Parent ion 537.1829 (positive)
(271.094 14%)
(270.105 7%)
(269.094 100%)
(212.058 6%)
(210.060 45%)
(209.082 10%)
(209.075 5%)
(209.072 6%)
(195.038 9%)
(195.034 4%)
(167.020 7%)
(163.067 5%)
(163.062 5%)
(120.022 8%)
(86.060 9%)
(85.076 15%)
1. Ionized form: [2M+H]+
2. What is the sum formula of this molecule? C12H16N2O3S
3. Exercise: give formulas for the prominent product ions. 269.094 C12H17N2O3S+; 209.075 C10H13N2OS+; 86.060 C4H8NO+; 85.076 C4H9N2+
4. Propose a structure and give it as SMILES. CC(=O)NCCNC(=O)c1ccc(S(C)=O)cc1
5. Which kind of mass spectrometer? Bruker timsTOF Pro 2
6. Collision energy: stepped 20/40/60 eV
